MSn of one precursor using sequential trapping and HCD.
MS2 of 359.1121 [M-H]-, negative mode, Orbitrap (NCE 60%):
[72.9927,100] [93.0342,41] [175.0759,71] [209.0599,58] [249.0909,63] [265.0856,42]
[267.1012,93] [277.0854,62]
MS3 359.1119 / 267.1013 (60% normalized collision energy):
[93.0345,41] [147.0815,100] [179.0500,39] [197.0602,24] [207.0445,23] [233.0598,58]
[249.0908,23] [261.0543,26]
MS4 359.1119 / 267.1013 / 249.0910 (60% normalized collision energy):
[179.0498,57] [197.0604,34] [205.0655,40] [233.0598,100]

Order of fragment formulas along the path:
C19H19O7-, minus C2H4O4 gives C17H15O3-, minus H2O gives C17H13O2-
Identify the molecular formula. C19H20O7. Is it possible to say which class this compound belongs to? Benzenoids > Tetralins. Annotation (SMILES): CC1CC(=O)C2C(O)(C1)CC(O)C13OC21C(=O)c1cccc(O)c1C3O.
